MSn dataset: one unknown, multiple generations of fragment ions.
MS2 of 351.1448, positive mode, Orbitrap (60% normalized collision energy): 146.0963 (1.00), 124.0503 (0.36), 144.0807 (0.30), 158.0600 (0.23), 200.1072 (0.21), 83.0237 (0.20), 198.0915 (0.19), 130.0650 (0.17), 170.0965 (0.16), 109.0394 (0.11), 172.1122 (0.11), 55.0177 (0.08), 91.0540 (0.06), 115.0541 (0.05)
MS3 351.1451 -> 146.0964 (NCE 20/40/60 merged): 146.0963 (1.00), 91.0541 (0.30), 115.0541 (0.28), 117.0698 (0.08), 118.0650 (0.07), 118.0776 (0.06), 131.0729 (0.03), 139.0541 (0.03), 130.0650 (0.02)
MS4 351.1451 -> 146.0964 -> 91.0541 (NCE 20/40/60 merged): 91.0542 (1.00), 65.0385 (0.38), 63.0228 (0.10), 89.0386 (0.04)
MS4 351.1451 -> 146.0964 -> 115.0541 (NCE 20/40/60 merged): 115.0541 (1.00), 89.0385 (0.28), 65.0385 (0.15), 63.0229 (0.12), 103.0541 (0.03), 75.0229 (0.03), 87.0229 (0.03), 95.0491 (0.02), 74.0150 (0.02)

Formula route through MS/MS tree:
C19H19N4O3+ -(C9H7N3O3)-> C10H12N+ -(C3H5N)-> C7H7+
C19H19N4O3+ -(C9H7N3O3)-> C10H12N+ -(CH5N)-> C9H7+
Question: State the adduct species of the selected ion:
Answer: [M+H]+
Question: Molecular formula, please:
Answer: C19H18N4O3
Question: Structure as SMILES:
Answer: Cc1nc(-c2noc(C3CC(=O)N(c4ccc5c(c4)CCC5)C3)n2)co1
